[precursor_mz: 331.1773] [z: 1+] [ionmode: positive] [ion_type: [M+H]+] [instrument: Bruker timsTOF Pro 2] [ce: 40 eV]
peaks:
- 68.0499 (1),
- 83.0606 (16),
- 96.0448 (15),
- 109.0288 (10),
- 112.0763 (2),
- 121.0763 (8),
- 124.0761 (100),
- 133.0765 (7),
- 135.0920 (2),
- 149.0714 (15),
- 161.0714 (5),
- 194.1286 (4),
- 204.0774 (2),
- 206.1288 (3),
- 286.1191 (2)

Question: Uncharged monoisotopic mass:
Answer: 330.1692
Question: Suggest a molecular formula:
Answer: C17H22N4O3
Question: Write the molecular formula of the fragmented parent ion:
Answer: C17H23N4O3+
Question: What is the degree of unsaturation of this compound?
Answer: 9
Question: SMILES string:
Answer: CCN1C(=O)CC(CNC(=O)c2ccc(C)o2)C1c1nccn1C
